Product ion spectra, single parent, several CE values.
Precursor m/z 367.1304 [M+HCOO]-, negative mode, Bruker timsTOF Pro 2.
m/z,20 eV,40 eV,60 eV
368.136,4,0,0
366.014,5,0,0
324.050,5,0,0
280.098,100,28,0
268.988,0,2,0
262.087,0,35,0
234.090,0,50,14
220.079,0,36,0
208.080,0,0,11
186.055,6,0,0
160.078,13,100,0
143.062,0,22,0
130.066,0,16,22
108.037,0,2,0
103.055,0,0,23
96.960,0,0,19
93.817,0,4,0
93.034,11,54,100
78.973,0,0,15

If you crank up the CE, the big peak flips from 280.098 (C17H14NO3-) to 93.034 (C6H5O-).
{"fragments": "280.098 C17H14NO3-, 262.087 C17H12NO2-, 220.079 C15H10NO-, 160.078 C10H10NO-, 130.066 C9H8N-, 93.034 C6H5O-", "formula": "C19H18N2O3", "smiles": "N#CCC1(O)CCN(C(=O)c2ccccc2Oc2ccccc2)C1"}
